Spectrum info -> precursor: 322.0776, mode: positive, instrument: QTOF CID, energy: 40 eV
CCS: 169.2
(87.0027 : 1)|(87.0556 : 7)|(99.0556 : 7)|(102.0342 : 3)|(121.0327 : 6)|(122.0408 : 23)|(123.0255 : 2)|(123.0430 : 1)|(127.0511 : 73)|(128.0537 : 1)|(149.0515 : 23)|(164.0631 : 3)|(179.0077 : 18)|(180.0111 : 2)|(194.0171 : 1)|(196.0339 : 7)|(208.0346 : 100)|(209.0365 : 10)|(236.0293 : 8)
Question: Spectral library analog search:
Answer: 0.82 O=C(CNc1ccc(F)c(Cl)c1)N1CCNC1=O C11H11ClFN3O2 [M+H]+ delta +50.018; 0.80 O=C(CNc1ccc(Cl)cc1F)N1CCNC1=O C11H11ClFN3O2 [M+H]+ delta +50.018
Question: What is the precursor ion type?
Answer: [M+H]+
Question: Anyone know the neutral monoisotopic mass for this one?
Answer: 321.0696
Question: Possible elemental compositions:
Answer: C14H16N3O2PS (+0.7 ppm), C13H12FN5O2S (+2.3 ppm), C10H10F3N5O4 (+5.7 ppm), C8H10F3N9S (-8.9 ppm), C7H17ClFN5O4S (+9.2 ppm); 73 CHNOPSFCl formulas within 10 ppm
Question: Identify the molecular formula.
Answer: C13H12FN5O2S
Question: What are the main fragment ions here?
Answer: 208.0346 C9H7FN3S+; 179.0077 C8H4FN2S+; 127.0511 C5H7N2O2+
Question: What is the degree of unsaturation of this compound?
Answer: 10
Question: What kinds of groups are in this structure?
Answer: amide, imide, urea, thioether, benzene ring, aryl fluoride
Question: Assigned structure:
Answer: O=C(CSc1nnc(-c2ccccc2F)[nH]1)N1CCNC1=O
